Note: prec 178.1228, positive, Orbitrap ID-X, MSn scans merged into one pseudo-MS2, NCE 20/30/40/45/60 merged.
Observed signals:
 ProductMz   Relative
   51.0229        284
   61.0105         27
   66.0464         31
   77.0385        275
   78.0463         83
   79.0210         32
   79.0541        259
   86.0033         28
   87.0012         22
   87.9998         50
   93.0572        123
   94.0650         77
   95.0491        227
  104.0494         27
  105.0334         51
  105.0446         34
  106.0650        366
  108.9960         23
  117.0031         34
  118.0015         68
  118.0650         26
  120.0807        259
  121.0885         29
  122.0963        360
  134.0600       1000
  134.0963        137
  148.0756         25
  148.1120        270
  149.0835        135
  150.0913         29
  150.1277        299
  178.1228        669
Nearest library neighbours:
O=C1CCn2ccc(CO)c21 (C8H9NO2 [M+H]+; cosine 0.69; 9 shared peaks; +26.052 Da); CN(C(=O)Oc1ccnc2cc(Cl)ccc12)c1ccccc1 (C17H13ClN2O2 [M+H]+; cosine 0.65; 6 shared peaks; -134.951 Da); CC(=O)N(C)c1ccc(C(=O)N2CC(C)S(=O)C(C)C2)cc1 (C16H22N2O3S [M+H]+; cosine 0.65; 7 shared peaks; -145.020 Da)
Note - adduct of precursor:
[M+H]+
MolecularFormula:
C11H15NO
Name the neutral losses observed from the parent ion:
CO (carbon monoxide) to 150.1277, CH2O (formaldehyde) to 148.1120
Which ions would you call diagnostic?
77.0385 = phenyl
Compound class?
Benzene and substituted derivatives / Benzoyl derivatives
Compound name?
4-(Diethylamino)benzaldehyde
Structure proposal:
CCN(CC)c1ccc(C=O)cc1
